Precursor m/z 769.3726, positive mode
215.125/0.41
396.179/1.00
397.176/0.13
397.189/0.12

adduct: [2M+Na]+
neutral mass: 373.1914
formula: C19H24FN5O2
instrument: Bruker timsTOF Pro 2
collision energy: 60 eV
ccs: 257.1
